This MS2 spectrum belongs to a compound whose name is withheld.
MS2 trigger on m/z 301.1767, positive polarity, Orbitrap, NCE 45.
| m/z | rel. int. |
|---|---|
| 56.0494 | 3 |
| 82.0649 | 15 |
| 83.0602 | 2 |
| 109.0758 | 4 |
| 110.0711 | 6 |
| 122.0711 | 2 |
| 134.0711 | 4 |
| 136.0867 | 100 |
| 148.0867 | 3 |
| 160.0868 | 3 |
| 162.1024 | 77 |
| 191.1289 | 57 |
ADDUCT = [M+H]+
PRECURSOR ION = C15H21N6O+
FRAGMENTS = 191.1289 C10H15N4+, 162.1024 C9H12N3+, 136.0867 C7H10N3+
FORMULA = C15H20N6O
SMILES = Cc1cc(N2CCN(Cc3nnc(C4CC4)o3)CC2)ncn1
